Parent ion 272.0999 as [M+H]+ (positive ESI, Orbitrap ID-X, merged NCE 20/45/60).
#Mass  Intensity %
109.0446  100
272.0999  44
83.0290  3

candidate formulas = C10H9N9O (-1.4 ppm), C15H11F2N3 (+1.9 ppm), C8H19FN3O2PS (+2.4 ppm), C7H18FN5OS2 (-3.9 ppm), C7H15F2N5O2S (+4.3 ppm); 13 CHNOPSFCl formulas within 5 ppm
formula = C15H11F2N3
fragments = 109.0446 C7H6F+
diagnostic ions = 109.0446 = fluorobenzyl
smiles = Fc1ccc(CNc2ncnc3ccc(F)cc23)cc1
name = Spautin-1
